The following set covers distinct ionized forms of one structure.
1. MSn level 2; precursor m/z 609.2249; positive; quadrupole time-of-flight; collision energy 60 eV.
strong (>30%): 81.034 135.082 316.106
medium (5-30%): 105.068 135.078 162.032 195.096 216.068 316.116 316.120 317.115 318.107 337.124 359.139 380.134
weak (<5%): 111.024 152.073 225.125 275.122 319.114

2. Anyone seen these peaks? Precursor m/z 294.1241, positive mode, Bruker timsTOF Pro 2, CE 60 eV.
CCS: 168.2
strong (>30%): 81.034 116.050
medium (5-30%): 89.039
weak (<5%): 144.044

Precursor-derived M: 293.1178 from 609.2249 as [2M+Na]+, 293.1168 from 294.1241 as [M+H]+.
Best-fit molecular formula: C17H15N3O2
Peak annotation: from the [2M+Na]+ precursor, 316.106 C17H15N3NaO2+, 81.034 C5H5O+
Compound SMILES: N#CCCN(Cc1ccco1)C(=O)c1ccc2cc[nH]c2c1
